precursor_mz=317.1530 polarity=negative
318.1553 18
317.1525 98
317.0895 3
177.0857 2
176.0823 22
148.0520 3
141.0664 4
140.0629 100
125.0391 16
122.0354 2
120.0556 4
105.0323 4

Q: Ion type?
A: [M-H]-
Q: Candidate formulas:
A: C15H19FN6O (-0.5 ppm), C15H27FN2S2 (+1.0 ppm), C14H24ClFN4O (-6.3 ppm); 35 CHNOPSFCl formulas within 10 ppm
Q: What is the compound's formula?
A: C15H19FN6O
Q: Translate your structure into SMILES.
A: CCc1ncnc(NC2CCCN(c3ncc[nH]c3=O)C2)c1F
Q: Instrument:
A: Bruker timsTOF Pro 2
Q: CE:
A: stepped 20/40/60 eV
Q: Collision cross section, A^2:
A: 264.9
